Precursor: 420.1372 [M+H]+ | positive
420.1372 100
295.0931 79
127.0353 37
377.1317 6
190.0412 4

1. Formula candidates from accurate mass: C20H19F2N3O5 (+1.5 ppm), C24H22NO4P (+3.1 ppm), C12H23F6N3O4S (-3.4 ppm), C20H23Cl2N5O (+4.7 ppm); 92 CHNOPSFCl formulas within 5 ppm
2. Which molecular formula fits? C20H19F2N3O5
3. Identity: Dolutegravir
4. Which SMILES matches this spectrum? CC1CCOC2Cn3cc(C(=O)NCc4ccc(F)cc4F)c(=O)c(O)c3C(=O)N12
5. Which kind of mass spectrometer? Orbitrap ID-X
6. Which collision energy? NCE 20
